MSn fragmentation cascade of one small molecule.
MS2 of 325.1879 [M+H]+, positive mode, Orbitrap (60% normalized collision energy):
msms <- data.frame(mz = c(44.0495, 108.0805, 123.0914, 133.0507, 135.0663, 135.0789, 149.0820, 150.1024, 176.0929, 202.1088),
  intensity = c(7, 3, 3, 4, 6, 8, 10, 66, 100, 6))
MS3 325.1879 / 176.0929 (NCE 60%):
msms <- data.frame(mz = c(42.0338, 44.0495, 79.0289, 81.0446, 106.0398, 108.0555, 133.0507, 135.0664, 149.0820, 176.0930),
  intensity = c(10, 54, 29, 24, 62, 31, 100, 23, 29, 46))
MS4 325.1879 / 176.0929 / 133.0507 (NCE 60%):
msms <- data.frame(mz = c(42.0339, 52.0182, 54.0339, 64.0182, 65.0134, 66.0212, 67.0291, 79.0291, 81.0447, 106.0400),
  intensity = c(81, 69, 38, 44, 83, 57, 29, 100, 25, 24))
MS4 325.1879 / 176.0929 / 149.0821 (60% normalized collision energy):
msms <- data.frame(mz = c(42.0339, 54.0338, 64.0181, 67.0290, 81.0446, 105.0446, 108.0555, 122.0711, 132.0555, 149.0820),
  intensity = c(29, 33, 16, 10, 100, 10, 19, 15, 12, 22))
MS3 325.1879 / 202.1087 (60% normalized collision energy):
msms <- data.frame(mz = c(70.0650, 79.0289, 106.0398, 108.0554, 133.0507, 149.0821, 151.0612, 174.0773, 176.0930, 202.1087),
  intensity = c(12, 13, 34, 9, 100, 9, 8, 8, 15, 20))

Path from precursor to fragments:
C16H21N8+, minus C8H11N3 gives C8H10N5+, minus C2H5N gives C6H5N4+
C16H21N8+, minus C8H11N3 gives C8H10N5+, minus CHN gives C7H9N4+
C16H21N8+, minus C6H9N3 gives C10H12N5+
From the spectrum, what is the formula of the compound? C16H20N8
Resolved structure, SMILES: CCc1cnc(N2CCN(c3ncnc4c3ncn4C)CC2)nc1
